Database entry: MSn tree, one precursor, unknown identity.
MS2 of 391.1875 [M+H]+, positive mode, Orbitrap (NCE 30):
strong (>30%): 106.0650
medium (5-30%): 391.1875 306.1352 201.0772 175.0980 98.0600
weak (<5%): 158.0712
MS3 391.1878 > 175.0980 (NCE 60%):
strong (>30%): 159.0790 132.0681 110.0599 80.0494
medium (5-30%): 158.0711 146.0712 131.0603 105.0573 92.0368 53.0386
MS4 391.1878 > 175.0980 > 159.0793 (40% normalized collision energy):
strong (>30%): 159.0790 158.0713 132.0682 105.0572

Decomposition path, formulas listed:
C21H23N6O2+ -(C12H12N2O2)-> C9H11N4+ -(H2N)-> C9H9N3+
FORMULA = C21H22N6O2
SMILES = O=C(NCc1ccc(-n2ccnc2)nc1)Nc1ccc(CN2CCCC2=O)cc1
